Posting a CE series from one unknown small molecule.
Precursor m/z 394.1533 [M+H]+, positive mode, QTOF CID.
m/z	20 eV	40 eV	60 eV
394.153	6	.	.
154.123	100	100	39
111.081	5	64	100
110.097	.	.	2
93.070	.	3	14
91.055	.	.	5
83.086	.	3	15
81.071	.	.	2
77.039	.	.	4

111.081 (C7H11O+) becomes the base peak at high energy, while 154.123 (C9H16NO+) holds that role at low energy.
Fragments: 154.123 C9H16NO+, 111.081 C7H11O+, 93.070 C7H9+, 83.086 C6H11+
Formula: C19H24ClN3O4
Smiles: COc1cc(-c2noc(CN3CCC4(CCCOC4)C3)n2)cc(Cl)c1OC
